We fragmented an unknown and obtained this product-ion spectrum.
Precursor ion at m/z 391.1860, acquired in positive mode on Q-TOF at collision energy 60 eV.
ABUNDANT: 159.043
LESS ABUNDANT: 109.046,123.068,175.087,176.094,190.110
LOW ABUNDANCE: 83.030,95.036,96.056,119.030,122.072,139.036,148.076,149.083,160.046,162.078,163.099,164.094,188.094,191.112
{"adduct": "[M+H]+", "formula": "C19H21F3N6", "name": "1-{5-ethyl-[1,2,4]triazolo[1,5-a]pyrimidin-7-yl}-4-{[3-(trifluoromethyl)phenyl]methyl}piperazine", "smiles": "CCc1cc(N2CCN(Cc3cccc(C(F)(F)F)c3)CC2)n2ncnc2n1"}
